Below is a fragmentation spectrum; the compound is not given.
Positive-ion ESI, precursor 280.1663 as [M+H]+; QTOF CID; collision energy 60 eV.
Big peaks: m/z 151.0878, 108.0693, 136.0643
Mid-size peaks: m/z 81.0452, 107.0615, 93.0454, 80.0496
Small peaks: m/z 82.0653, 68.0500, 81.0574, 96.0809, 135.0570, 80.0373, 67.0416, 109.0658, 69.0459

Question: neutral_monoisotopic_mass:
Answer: 279.1583
Question: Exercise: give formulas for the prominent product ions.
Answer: 151.0878 C8H11N2O+; 136.0643 C7H8N2O+; 108.0693 C6H8N2+; 107.0615 C6H7N2+; 81.0452 C4H5N2+
Question: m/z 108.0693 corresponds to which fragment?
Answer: C6H8N2+
Question: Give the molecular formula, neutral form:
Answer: C14H21N3O3
Question: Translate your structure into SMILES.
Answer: CC(C)c1cc(C(=O)N2CCC(C(=O)O)CC2)nn1C
